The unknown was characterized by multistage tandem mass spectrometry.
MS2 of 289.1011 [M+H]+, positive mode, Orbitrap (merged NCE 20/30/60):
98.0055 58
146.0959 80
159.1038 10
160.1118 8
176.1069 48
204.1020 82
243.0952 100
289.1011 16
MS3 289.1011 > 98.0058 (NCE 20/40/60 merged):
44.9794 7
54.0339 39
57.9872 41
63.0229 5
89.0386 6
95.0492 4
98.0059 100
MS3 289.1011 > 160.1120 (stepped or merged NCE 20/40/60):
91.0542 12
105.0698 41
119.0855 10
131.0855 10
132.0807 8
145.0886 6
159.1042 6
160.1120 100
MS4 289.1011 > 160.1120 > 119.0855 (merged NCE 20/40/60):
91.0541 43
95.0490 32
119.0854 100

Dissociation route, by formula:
C15H17N2O2S+ -(C11H13NO2)-> C4H4NS+
C15H17N2O2S+ -(C4H3NO2S)-> C11H14N+ -(C2H3N)-> C9H11+
1. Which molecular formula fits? C15H16N2O2S
2. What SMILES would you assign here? Cc1cccc2c1CCN(Cc1nccs1)C2C(=O)O
